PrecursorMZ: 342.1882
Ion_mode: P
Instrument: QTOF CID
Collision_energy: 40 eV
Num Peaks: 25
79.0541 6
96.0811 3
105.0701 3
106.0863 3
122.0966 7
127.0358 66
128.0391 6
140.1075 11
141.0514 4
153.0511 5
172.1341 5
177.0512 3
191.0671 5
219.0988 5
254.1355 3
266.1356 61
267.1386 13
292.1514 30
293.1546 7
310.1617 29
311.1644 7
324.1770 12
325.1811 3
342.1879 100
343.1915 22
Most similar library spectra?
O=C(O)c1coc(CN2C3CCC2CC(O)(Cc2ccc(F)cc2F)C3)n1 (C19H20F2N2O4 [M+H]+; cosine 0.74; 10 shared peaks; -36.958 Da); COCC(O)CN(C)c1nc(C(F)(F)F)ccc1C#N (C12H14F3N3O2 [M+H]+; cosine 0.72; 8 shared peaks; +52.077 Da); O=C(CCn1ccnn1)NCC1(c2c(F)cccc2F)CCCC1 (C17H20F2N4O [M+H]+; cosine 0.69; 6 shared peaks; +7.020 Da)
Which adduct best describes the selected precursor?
[M+H]+
What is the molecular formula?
C18H25F2NO3
Can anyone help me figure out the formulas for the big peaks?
324.1770 C18H24F2NO2+, 310.1617 C17H22F2NO2+, 292.1514 C17H20F2NO+, 266.1356 C15H18F2NO+, 127.0358 C7H5F2+
Precursor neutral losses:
H2O (water) to 324.1770; CH4O (methanol) to 310.1617
Suggested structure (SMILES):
O(C)CC(O)CN1C2CCC1CC(O)(Cc1ccc(F)cc1F)C2
